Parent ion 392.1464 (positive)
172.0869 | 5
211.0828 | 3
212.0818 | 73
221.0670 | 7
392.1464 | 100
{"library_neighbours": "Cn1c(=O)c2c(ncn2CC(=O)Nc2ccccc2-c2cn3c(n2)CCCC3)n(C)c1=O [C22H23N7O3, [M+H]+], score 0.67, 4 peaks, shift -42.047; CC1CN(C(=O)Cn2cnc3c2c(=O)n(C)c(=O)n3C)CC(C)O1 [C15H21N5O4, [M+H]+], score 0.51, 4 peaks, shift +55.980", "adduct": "[M+H]+", "neutral_mass": "391.1393", "candidate_formulas": "C19H17N7O3 (-0.4 ppm), C10H27FN7O2PS2 (+0.5 ppm), C19H25N3O2S2 (+0.8 ppm), C14H20F3N7OS (-2.8 ppm); 59 CHNOPSFCl formulas within 5 ppm", "formula": "C19H17N7O3", "fragments": "221.0670 C9H9N4O3+; 212.0818 C12H10N3O+; 172.0869 C10H10N3+", "rdbe": "15", "smiles": "Cn1c(=O)c2c(ncn2CC(=O)Nc2ccc(-c3ccccc3)nn2)n(C)c1=O", "instrument": "Orbitrap ID-X", "collision_energy": "NCE 15%"}
